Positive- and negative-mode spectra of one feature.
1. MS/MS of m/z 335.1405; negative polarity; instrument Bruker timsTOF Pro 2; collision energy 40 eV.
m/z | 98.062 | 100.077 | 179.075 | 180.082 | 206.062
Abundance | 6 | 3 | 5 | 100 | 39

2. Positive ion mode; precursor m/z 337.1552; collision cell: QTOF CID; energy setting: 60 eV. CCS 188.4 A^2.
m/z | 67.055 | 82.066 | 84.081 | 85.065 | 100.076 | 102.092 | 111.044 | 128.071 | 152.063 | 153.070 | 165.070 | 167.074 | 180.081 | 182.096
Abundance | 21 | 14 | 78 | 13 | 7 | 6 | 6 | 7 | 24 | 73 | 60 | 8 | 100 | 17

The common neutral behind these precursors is 336.1478 from 335.1405 as [M-H]-, 336.1479 from 337.1552 as [M+H]+.
formula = C20H20N2O3
fragments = from the [M-H]- precursor, 206.062 C14H8NO-, 180.082 C13H10N-, 179.075 C13H9N-, 100.077 C5H10NO-, 98.062 C5H8NO-
smiles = O=C(Nc1ccc2c(c1)Cc1ccccc1-2)C(=O)N1CCCC1CO
